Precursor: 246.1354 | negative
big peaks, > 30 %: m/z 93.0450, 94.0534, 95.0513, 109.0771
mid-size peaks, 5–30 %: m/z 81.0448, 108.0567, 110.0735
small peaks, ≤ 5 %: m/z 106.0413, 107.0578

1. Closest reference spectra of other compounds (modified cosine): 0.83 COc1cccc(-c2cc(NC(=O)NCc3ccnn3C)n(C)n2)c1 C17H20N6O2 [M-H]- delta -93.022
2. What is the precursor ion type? [M-H]-
3. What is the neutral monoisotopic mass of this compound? 247.1433
4. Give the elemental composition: C12H17N5O
5. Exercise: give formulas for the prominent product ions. 110.0735 C5H8N3-, 109.0771 C6H9N2-, 94.0534 C5H6N2-, 93.0450 C5H5N2-, 81.0448 C4H5N2-
6. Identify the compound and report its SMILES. Cc1cc(NC(=O)c2cc(C(C)C)[nH]n2)n(C)n1
7. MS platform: Bruker timsTOF Pro 2
8. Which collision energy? 60 eV
9. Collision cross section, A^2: 164.0
